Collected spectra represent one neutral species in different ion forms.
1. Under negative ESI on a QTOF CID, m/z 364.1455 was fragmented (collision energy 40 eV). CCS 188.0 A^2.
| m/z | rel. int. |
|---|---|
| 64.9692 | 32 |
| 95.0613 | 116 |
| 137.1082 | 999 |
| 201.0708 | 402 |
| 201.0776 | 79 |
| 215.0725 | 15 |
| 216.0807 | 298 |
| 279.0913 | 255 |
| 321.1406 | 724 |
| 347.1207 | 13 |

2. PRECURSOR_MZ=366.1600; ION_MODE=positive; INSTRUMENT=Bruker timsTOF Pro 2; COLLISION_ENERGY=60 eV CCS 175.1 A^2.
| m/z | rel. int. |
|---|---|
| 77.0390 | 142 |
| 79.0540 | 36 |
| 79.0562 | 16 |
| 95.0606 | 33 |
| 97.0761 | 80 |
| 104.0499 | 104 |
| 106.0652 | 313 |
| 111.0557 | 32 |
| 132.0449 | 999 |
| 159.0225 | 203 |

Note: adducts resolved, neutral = 365.1528 from 364.1455 as [M-H]-; 365.1527 from 366.1600 as [M+H]+.
formula	C16H23N5O3S
fragments	from the [M+H]+ precursor, 159.0225 C5H7N2O2S+; 132.0449 C8H6NO+; 106.0652 C7H8N+; 104.0499 C7H6N+; 77.0390 C6H5+
name	(3-{[3,5-dimethyl-1-(propan-2-yl)-1H-pyrazole-4-sulfonamido]methyl}phenyl)urea
smiles	Cc1nn(C(C)C)c(C)c1S(=O)(=O)NCc1cccc(NC(N)=O)c1
